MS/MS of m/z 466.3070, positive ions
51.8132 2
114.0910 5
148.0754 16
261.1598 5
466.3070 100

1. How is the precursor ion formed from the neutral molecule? [M+H]+
2. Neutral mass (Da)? 465.2991
3. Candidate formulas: C25H40FN3O4 (-1.2 ppm), C28H39N3O3 (+1.2 ppm), C18H37F2N9O3 (+2.1 ppm), C24H43F3NO2P (+3.0 ppm); 32 CHNOPSFCl formulas within 5 ppm
4. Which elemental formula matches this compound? C28H39N3O3
5. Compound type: Organoheterocyclic compounds > Piperidines > Phenylpiperidines
6. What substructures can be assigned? amide; phenol; secondary amine; tertiary amine; benzene ring; piperidine
7. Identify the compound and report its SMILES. CC(C)C(CN1CCC(C)(c2cccc(O)c2)C(C)C1)NC(=O)C1Cc2ccc(O)cc2CN1
8. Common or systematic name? JDTic
9. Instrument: Orbitrap ID-X
10. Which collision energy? 20% (normalized)
